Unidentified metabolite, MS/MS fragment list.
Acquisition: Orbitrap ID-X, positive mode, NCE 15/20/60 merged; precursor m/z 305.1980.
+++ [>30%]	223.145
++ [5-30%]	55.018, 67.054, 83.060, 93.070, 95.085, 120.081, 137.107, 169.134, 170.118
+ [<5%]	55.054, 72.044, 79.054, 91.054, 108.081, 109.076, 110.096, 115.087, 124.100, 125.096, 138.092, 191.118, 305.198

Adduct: [M+H]+
Formula: C16H24N4O2
Smiles: o1nc(C2(COC)CCCCC2)nc1CCn1cc(C)cn1
